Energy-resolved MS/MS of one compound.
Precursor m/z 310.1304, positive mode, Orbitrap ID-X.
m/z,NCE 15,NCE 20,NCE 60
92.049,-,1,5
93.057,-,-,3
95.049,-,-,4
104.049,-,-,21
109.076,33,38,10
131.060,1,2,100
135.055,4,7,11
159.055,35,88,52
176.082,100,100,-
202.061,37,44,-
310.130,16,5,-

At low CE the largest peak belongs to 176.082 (C9H10N3O+); by high CE, 131.060 (C8H7N2+) is largest.
ADDUCT: [M+H]+
FRAGMENTS: 202.061 C10H8N3O2+; 176.082 C9H10N3O+; 159.055 C9H7N2O+; 135.055 C7H7N2O+; 131.060 C8H7N2+; 109.076 C6H9N2+
FORMULA: C16H15N5O2
SMILES: O=C(NCc1cccnc1)NCc1nccnc1-c1ccco1
